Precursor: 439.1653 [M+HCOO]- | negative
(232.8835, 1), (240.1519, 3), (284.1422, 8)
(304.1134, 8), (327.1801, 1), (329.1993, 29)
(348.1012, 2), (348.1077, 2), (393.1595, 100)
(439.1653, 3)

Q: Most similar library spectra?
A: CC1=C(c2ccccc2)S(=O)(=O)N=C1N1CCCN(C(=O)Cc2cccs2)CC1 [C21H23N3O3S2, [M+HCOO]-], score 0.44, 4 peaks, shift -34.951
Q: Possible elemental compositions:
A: C18H26N4O4S (-1.0 ppm), C16H28F5O3P (-6.4 ppm), C19H24F2N4OS (+8.1 ppm); 109 CHNOPSFCl formulas within 10 ppm
Q: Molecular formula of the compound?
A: C18H26N4O4S
Q: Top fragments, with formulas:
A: 393.1595 C18H25N4O4S-; 329.1993 C18H25N4O2-; 304.1134 C15H18N3O2S-; 284.1422 C13H22N3O2S-
Q: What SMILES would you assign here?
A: CN(C)C(=O)C1CCS(=O)(=O)C12CN(C(=O)c1ccnn1C1CCCC1)C2
Q: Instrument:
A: Bruker timsTOF Pro 2
Q: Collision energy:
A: 20 eV
Q: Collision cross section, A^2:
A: 203.8
